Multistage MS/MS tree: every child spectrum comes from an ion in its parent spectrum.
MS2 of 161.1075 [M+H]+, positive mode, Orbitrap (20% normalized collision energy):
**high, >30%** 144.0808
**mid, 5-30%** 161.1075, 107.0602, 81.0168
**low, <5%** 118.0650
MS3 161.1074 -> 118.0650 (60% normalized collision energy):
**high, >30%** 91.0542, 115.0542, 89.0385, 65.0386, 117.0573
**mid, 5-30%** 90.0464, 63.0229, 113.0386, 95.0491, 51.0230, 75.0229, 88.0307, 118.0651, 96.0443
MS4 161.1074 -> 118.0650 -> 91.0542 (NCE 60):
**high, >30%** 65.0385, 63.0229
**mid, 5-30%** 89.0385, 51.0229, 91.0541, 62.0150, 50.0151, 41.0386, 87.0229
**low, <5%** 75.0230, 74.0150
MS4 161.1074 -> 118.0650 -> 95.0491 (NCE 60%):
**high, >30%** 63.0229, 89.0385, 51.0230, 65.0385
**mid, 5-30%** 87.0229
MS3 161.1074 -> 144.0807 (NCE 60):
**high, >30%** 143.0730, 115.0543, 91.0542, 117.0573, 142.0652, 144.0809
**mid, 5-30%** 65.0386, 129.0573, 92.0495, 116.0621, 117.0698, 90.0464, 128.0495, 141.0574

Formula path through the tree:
C10H13N2+ -(C2H5N)-> C8H8N+ -(CHN)-> C7H7+
C10H13N2+ -(H3N)-> C10H10N+
FORMULA	C10H12N2
CLASS	Amines
SMILES	c1cncc(C2CC=CCN2)c1
NAME	Anatabine
